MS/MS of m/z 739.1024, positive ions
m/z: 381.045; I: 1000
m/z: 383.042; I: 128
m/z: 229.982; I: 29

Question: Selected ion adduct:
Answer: [2M+Na]+
Question: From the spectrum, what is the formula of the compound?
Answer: C16H14N4O2S2
Question: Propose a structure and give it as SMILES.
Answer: CC(Sc1nnc2sc3ccccc3n12)C(=O)NCc1ccco1
Question: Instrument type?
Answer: Bruker timsTOF Pro 2
Question: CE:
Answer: 40 eV
Question: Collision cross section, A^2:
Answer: 256.9
